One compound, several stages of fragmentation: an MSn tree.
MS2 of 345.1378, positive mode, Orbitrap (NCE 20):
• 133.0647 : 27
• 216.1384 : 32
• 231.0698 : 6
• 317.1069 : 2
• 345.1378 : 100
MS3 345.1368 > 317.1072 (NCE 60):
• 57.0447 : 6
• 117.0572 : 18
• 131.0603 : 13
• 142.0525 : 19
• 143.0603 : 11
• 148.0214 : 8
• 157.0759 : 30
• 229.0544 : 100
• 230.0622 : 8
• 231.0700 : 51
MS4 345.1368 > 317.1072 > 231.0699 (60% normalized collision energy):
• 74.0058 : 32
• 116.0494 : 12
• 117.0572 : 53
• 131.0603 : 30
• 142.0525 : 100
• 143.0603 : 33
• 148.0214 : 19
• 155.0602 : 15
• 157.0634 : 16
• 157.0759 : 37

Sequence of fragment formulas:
C17H21N4O2S+ -(C2H4)-> C15H17N4O2S+ -(C4H6O2)-> C11H11N4S+
1. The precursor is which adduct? [M+H]+
2. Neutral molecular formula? C17H20N4O2S
3. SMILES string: CCOC(=O)C(CC)Sc1nnc(-c2c[nH]c3ccccc23)n1C
